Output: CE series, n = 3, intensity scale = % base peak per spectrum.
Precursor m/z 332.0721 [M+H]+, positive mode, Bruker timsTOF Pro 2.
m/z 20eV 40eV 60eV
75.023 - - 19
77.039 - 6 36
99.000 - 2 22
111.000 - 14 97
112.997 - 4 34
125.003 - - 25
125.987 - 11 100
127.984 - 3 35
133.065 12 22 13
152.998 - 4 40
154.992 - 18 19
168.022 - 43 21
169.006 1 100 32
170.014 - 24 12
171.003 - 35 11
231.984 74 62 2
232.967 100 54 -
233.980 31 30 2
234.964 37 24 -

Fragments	232.967 C8H6ClO4S+; 231.984 C8H7ClNO3S+; 169.006 C8H6ClO2+; 111.000 C6H4Cl+; 77.039 C6H5+; 75.023 C6H3+
Formula	C14H18ClNO4S
Smiles	COC(=O)c1ccc(Cl)cc1S(=O)(=O)N(C)C1CCCC1
